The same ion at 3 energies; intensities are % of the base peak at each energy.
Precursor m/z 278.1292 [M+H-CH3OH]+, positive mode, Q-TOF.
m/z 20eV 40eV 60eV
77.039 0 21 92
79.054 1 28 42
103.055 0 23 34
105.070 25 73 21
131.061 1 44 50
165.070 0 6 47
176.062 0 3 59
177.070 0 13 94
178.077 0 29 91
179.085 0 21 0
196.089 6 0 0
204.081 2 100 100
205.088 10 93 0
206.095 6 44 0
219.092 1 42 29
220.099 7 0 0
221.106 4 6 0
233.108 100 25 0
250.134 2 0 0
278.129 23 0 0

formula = C18H19N3O2
smiles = c1cc(C#N)ccc1NCC(=O)NCc1cccc(COC)c1
